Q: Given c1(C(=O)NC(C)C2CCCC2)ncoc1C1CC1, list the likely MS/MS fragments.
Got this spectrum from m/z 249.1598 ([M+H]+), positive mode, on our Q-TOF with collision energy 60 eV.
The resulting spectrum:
- HIGH (>30%): 69.034 [C4H5O+], 80.050 [C5H6N+], 108.045 [C6H6NO+]
- MID (5-30%): 78.034 [C5H4N+], 81.034 [C5H5O+], 94.029 [C5H4NO+], 96.009 [C4H2NO2+], 136.039 [C7H6NO2+]
- LOW (<5%): 70.041 [C4H6O+], 79.055 [C6H7+], 81.043 [C4H5N2+], 81.068 [C6H9+], 85.028, 95.038 [C5H5NO+], 125.036 [C5H5N2O2+]
